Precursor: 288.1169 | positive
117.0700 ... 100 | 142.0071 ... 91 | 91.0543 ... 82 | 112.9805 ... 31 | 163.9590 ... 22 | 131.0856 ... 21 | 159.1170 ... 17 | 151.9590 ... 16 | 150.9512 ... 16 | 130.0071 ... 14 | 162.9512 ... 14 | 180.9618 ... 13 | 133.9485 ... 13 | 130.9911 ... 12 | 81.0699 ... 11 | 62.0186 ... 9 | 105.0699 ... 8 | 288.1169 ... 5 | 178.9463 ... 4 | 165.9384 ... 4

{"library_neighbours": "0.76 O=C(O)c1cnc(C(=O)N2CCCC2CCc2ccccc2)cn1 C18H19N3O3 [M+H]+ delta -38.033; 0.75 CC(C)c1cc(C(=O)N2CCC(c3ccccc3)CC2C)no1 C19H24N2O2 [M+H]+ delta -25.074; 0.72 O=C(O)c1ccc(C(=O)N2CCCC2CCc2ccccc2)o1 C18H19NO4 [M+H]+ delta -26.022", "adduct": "[M+H]+", "neutral_mass": "287.1092", "formula": "C15H17N3OS", "diagnostic_ions": "91.0543 = benzyl/tropylium", "rdbe": "9", "groups": "amide, benzene ring, pyrrolidine", "smiles": "O=C(c1cnsn1)N1CCCC1CCc1ccccc1", "instrument": "Orbitrap ID-X", "collision_energy": "30% (normalized)"}
